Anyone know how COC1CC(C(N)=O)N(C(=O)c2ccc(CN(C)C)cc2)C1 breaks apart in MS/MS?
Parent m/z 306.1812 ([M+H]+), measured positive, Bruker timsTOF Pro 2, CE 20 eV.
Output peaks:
162.092;999 C10H12NO+
167.120;580
261.124;398 C14H17N2O3+
261.159;181 C15H21N2O2+
147.070;97 C9H9NO+
306.183;95 C16H24N3O3+
134.098;94 C9H12N+
289.153;66
162.056;62
217.112;49 C13H15NO2+
229.099;46 C13H13N2O2+
CCS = 186.9
